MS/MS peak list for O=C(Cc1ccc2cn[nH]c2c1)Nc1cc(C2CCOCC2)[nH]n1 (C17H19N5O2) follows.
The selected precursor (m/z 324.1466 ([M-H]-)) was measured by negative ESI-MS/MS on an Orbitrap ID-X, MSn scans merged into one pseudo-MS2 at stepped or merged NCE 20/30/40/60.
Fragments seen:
mz: [41.998, 101.040, 128.027, 129.035, 129.046, 130.054, 131.061, 132.020, 136.088, 147.044, 157.041, 160.052, 162.067, 174.067, 192.078, 324.146]
intensity: [6, 3, 5, 7, 10, 2, 11, 3, 3, 27, 21, 2, 90, 11, 100, 30]
label: ["CNO-", null, null, null, "C8H5N2-", "C8H6N2-", "C8H7N2-", null, "C7H10N3-", "C7H5N3O-", "C9H5N2O-", "C8H6N3O-", "C8H8N3O-", "C9H8N3O-", "C9H10N3O2-", "C17H18N5O2-"]
